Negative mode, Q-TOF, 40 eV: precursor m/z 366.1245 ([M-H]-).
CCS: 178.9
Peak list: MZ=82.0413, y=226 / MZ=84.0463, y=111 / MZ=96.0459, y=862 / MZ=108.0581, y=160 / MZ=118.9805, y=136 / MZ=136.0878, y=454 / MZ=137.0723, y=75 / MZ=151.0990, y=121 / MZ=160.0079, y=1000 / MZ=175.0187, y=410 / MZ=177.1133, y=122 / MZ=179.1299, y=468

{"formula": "C15H21N5O4S", "smiles": "CCn1nccc1N1CCCC(NS(=O)(=O)c2c(C)noc2C)C1=O"}
